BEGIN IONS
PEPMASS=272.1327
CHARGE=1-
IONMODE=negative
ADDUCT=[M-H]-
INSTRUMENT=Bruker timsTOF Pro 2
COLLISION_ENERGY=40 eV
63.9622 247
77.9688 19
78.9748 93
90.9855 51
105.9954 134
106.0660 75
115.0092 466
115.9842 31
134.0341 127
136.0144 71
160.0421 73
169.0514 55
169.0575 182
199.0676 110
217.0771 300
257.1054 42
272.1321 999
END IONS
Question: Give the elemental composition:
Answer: C13H23NO3S
Question: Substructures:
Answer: sulfonamide
Question: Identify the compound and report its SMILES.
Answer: O=S(=O)(CC1CC1)NC1CCOC2(CCCC2)C1
